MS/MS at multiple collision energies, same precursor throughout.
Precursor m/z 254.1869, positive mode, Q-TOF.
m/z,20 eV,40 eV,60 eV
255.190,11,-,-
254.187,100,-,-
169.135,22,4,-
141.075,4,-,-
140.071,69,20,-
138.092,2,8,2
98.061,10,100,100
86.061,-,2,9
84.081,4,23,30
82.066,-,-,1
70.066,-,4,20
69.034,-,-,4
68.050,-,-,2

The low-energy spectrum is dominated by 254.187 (C13H24N3O2+), the high-energy spectrum by 98.061 (C5H8NO+).
Q: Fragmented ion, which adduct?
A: [M+H]+
Q: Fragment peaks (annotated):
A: 169.135 C9H17N2O+; 140.071 C7H10NO2+; 98.061 C5H8NO+; 84.081 C5H10N+; 70.066 C4H8N+
Q: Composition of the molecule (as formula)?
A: C13H23N3O2
Q: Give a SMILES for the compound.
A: CNC1CCCN(C(=O)CCN2CCCC2=O)C1
